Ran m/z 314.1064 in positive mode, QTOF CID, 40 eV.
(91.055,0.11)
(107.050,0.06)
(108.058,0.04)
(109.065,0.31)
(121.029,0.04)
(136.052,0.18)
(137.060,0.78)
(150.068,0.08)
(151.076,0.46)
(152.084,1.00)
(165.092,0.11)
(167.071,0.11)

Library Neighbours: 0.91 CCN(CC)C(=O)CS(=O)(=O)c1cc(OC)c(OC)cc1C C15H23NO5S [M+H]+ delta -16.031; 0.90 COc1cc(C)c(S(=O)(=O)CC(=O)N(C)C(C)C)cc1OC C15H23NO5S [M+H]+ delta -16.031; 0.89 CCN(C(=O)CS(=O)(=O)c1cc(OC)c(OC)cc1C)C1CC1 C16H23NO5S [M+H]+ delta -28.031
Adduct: [M+H]+
Neutral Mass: 313.0984
Formula: C14H19NO5S
Groups: amide; sulfone; methoxy; benzene ring
Name: N-cyclopropyl-2-(4,5-dimethoxy-2-methylbenzenesulfonyl)acetamide
Smiles: COc1cc(C)c(S(=O)(=O)CC(=O)NC2CC2)cc1OC
